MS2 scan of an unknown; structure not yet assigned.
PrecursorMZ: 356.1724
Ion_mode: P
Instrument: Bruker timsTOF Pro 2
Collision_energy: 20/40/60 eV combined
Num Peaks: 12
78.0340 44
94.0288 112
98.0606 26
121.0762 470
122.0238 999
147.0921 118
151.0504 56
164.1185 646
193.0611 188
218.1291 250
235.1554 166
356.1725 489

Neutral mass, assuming [M+H]+: 356.1724 - 1.0073 = 355.1651 Da.
Got 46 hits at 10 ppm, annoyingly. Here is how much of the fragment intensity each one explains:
C15H22FN5O4 -1.3 ppm, 100%
C18H21N5O3 +1.9 ppm, 100%
C16H26N3O4P -2.7 ppm, 100%
Rather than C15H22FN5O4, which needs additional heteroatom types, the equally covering C18H21N5O3 is selected (+1.9 ppm, RDBE 11).
Annotated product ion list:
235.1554 C12H19N4O+, loss of C6H3NO2
218.1291 C12H16N3O+, loss of C6H6N2O2
193.0611 C9H9N2O3+, loss of C9H13N3
164.1185 C9H14N3+, loss of C9H8N2O3
151.0504 C7H7N2O2+, loss of C11H15N3O
147.0921 C9H11N2+, loss of C9H11N3O3
122.0238 C6H4NO2+, loss of C12H18N4O
121.0762 C7H9N2+, loss of C11H13N3O3
94.0288 C5H4NO+, loss of C13H18N4O2
It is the C18H21N5O3 compound drawn as O=C(NCCC(=O)N1CCN(c2ccccn2)CC1)c1ccc(O)nc1.
